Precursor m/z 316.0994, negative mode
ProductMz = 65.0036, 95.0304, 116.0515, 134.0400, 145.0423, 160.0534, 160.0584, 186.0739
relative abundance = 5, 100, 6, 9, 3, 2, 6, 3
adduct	[M-H]-
candidate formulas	C17H16FNO4 (+1.1 ppm), C20H15NO3 (+4.7 ppm), C13H12FN7O2 (+9.5 ppm); 53 CHNOPSFCl formulas within 10 ppm
formula	C17H16FNO4
smiles	CN(C(=O)c1cc(C(=O)O)co1)C(c1ccc(F)cc1)C1CC1
instrument	Bruker timsTOF Pro 2
collision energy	60 eV
ccs	185.1
